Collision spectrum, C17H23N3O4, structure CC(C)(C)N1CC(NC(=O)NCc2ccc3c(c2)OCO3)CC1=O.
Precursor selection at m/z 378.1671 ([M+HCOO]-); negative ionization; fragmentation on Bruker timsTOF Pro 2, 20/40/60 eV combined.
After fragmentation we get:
Mid-size peaks (5-30%): 378.1660	138.0924 [C8H12NO-]. Big peaks (30-100%): 332.1619 [C17H22N3O4-]	193.0618 [C9H9N2O3-].
